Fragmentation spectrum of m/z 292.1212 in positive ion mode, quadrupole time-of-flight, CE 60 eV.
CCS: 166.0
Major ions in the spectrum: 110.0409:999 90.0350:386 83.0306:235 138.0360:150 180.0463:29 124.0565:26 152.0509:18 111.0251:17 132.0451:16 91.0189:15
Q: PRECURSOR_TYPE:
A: [M+H]+
Q: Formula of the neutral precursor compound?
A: C13H14FN5O2
Q: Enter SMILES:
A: CC(=O)Nc1cc(C(=O)Nc2nc(C)nn2C)ccc1F
Q: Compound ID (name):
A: N-(1,3-dimethyl-1H-1,2,4-triazol-5-yl)-3-acetamido-4-fluorobenzamide
